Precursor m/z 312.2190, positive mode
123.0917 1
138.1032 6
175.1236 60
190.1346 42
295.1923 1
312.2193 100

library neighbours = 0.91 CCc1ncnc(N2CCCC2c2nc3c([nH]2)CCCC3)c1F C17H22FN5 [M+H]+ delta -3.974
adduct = [M+H]+
neutral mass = 311.2110
formula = C18H25N5
fragments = 190.1346 C11H16N3+, 175.1236 C11H15N2+, 138.1032 C7H12N3+
smiles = CC(C)c1nccc(N2CCCC2c2nc3c([nH]2)CCCC3)n1
instrument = Bruker timsTOF Pro 2
collision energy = 20 eV
ccs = 178.5
